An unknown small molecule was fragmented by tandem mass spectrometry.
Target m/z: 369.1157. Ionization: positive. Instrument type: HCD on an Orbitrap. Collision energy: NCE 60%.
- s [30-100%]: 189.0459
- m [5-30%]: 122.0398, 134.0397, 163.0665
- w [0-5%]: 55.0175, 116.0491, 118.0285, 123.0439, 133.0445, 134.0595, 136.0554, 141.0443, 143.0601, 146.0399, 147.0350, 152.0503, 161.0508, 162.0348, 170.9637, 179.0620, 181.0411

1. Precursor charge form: [M+H]+
2. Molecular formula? C19H14F2N4O2
3. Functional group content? amide, benzene ring, pyrazole, aryl fluoride
4. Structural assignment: C=CC(=O)Nc1cc(NC(=O)c2cnn(-c3ccccc3F)c2)ccc1F
